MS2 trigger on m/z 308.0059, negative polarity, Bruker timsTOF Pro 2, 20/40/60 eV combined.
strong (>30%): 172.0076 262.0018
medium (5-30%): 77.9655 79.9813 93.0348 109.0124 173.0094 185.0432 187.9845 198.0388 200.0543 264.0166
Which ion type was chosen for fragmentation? [M-H]-. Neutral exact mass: 309.0129. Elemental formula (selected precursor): C13H10NO4S2-. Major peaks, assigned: 264.0166 C12H10NO2S2-, 262.0018 C12H8NO2S2-, 187.9845 C6H6NO2S2-, 93.0348 C6H5O-, 77.9655 NO2S-. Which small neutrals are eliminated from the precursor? CO2 (carbon dioxide) to 264.0166, CH2O2 (formic acid (or H2O + CO)) to 262.0018. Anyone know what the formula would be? C13H11NO4S2. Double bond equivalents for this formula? 9. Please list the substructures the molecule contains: carboxylic acid, sulfonamide, benzene ring. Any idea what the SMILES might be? NS(=O)(=O)c1ccc(Sc2ccccc2C(=O)O)cc1. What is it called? 2-[(4-sulfamoylphenyl)sulfanyl]benzoic acid.
